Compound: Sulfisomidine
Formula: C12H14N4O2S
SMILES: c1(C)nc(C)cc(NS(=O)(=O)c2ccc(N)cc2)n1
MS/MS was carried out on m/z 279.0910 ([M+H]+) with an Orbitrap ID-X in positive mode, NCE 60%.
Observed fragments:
        MZ          I
---------------------
   42.0336          7
   65.0382         24
   80.0490          6
   82.0521          4
   83.0599         16
   92.0490         49
   95.0599          3
  107.0599          3
  108.0439         37
  110.0596          8
  122.0708          4
  124.0864        100
